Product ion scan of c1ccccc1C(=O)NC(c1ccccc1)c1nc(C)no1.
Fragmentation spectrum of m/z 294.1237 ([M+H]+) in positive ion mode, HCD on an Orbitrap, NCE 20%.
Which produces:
mz = [105.0334, 132.0444, 145.0760, 173.0711, 210.0916]
intensity = [100, 33, 14, 35, 9]
ion = ["C7H5O+", "C8H6NO+", "C9H9N2+", "C10H9N2O+", "C14H12NO+"]
